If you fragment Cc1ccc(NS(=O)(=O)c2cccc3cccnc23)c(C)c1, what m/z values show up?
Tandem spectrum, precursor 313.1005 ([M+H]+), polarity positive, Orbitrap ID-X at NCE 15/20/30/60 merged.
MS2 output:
121.0884 [100%], 313.1006 [88%], 106.0653 [34%], 120.0809 [19%], 224.9869 [3%]
